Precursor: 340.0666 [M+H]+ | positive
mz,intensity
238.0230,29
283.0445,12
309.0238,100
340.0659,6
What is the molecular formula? C14H18BrN3O2. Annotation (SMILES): CNC(=O)NC(=O)CN1CCc2cc(C)c(Br)cc2C1. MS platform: Bruker timsTOF Pro 2. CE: 20 eV. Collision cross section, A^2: 173.6.
